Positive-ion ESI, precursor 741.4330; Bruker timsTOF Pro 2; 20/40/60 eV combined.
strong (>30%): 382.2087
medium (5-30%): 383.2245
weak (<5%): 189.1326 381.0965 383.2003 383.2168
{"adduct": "[2M+Na]+", "formula": "C20H29N3O3", "precursor_ion": "C40H58N6NaO6+"}
